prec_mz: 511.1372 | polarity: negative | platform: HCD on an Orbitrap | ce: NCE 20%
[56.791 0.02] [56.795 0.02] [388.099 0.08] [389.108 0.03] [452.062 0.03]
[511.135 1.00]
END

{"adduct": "[M-H]-", "neutral_mass": "512.1442", "formula": "C24H22F2N6O3S", "smiles": "CCN(C)S(=O)(=O)Nc1ccc(F)c(C(=O)c2c[nH]c3ncc(-c4cnc(C5CC5)nc4)cc23)c1F"}
